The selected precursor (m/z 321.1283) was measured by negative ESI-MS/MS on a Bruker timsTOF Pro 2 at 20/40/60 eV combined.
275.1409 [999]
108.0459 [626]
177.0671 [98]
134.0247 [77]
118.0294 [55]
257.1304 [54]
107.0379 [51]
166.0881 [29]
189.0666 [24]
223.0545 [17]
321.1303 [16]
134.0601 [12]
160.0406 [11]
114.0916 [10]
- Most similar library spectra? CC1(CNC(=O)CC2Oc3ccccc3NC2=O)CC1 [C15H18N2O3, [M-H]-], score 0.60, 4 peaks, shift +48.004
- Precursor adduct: [M-H]-
- If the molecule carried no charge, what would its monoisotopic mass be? 322.1351
- Formula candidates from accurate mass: C16H22N2O3S (+1.4 ppm), C11H23ClN6OS (+4.1 ppm), C21H19FO2 (-4.1 ppm), C17H23O4P (+6.8 ppm), C12H24ClN4O2P (+9.4 ppm); 45 CHNOPSFCl formulas within 10 ppm
- So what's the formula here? C16H22N2O3S
- Which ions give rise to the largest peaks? 275.1409 C15H19N2O3-, 257.1304 C15H17N2O2-, 177.0671 C9H9N2O2-, 134.0247 C7H4NO2-, 118.0294 C7H4NO-, 108.0459 C6H6NO-, 107.0379 C6H5NO-
- Structure, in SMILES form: c1cccc(O)c1NC(=O)C1CSCN1C(=O)CC(C)(C)C
